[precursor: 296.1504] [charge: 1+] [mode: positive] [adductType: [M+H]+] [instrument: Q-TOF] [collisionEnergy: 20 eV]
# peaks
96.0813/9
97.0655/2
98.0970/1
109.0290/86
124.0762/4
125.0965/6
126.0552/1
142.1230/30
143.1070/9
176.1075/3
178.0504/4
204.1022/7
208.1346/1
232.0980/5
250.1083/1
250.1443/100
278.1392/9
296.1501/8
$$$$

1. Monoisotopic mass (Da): 295.1420
2. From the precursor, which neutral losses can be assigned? CH2O2 (formic acid (or H2O + CO)) to 250.1443
3. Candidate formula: C15H21NO5
4. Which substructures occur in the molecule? carboxylic acid, amide, furan
5. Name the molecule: 3-ethoxy-2,2-dimethyl-1-(5-methylfuran-3-amido)cyclobutane-1-carboxylic acid
6. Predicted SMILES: CCOC1CC(NC(=O)c2coc(C)c2)(C(=O)O)C1(C)C
